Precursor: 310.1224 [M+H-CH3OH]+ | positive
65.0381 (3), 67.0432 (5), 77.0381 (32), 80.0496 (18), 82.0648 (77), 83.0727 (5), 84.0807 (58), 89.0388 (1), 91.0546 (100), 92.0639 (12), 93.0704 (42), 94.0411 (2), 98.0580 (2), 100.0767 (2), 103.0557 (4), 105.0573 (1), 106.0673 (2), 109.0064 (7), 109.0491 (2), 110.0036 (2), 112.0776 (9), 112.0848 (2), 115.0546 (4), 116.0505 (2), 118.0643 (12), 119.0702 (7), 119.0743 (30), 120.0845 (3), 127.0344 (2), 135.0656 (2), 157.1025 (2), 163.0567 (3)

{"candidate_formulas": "C23H19NO2 (-0.7 ppm), C15H23N3O4S (+1.2 ppm), C17H24ClNO4 (+5.7 ppm), C16H24NO5P (+6.2 ppm); 52 CHNOPSFCl formulas within 10 ppm", "formula": "C15H23N3O4S", "fragments": "93.0704 C7H9+; 91.0546 C7H7+; 84.0807 C5H10N+; 82.0648 C5H8N+; 77.0381 C6H5+", "rdbe": "6", "groups": "amide, methoxy, sulfonamide, benzene ring, piperidine", "smiles": "COCc1ccc(CNC(=O)C2CCN(S(N)(=O)=O)CC2)cc1", "name": "N-{[4-(methoxymethyl)phenyl]methyl}-1-sulfamoylpiperidine-4-carboxamide", "instrument": "Bruker timsTOF Pro 2", "collision_energy": "60 eV", "ccs": "157.4"}
